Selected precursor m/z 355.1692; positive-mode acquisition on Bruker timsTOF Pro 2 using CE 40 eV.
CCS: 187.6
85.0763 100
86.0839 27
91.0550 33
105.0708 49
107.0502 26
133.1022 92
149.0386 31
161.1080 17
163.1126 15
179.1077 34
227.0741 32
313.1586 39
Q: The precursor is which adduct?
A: [M+H]+
Q: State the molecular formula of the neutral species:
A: C17H26N2O4S
Q: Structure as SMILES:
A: COc1ccc(C(C)(C)C)cc1S(=O)(=O)N1CCN(C(C)=O)CC1
